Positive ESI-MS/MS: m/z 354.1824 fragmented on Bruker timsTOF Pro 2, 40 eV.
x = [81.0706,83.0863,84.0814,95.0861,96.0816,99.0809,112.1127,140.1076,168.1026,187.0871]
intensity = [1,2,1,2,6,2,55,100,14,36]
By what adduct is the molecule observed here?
[M+H]+
State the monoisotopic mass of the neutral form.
353.1739
Ion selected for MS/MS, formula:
C20H24N3O3+
Propose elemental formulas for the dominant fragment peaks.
187.0871 C11H11N2O+, 140.1076 C8H14NO+, 112.1127 C7H14N+
State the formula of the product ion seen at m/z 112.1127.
C7H14N+
For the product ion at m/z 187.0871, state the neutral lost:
C9H13NO2
What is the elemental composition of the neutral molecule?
C20H23N3O3
Rings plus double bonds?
11
Which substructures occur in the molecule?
amide; lactam; benzene ring; pyridine
Elucidated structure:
O=C(CN1CCCCCCC1=O)Nc1cnccc1Oc1ccccc1
State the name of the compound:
2-(2-oxoazocan-1-yl)-N-(4-phenoxypyridin-3-yl)acetamide
